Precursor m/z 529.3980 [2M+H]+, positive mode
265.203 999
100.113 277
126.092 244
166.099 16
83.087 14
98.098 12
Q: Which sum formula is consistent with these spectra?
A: C14H24N4O
Q: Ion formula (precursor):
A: C28H49N8O2+
Q: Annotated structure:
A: Cc1[nH]ncc1CCCNC(=O)N1CCCCC1C
Q: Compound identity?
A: 2-methyl-N-[3-(5-methyl-1H-pyrazol-4-yl)propyl]piperidine-1-carboxamide
Q: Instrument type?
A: Bruker timsTOF Pro 2
Q: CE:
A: stepped 20/40/60 eV
Q: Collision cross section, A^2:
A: 237.3
